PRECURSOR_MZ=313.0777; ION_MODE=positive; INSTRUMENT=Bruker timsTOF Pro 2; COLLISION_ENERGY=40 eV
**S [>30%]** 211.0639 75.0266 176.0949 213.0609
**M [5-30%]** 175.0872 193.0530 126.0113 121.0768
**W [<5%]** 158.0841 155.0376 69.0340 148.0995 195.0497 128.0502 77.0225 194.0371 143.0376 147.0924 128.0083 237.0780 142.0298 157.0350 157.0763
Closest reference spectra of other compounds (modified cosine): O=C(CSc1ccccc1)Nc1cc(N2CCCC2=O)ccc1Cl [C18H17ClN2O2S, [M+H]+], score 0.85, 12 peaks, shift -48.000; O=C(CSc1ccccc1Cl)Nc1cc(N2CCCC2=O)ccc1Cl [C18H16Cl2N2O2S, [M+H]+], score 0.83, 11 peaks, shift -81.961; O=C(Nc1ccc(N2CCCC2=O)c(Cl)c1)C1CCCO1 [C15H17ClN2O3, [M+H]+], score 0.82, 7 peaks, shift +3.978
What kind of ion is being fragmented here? [M+H]+
Which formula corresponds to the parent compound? C14H17ClN2O2S
double_bond_equivalents: 7
Putative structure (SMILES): CSC(C)C(=O)Nc1cc(N2CCCC2=O)ccc1Cl
